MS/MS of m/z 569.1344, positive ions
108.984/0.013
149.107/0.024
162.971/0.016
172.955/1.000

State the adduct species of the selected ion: [M+H]+
Elemental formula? C28H26Cl2N4O5
Output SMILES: COC(=O)C(Cc1ccc(-n2c(=O)c3cc(N(C)C)ccc3n(C)c2=O)cc1)NC(=O)c1c(Cl)cccc1Cl
Name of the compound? Carotegrast methyl
MS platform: Orbitrap ID-X
Energy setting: NCE 60
